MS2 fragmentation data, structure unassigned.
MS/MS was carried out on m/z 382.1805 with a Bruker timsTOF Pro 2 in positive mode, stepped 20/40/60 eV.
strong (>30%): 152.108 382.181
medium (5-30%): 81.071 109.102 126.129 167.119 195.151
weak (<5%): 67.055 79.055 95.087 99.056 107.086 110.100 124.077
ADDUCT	[M+H]+
FORMULA	C18H27N3O4S
SMILES	CS(=O)(=O)Nc1ccc(OCCNC(=O)N2CCC3(CCC3)CC2)cc1
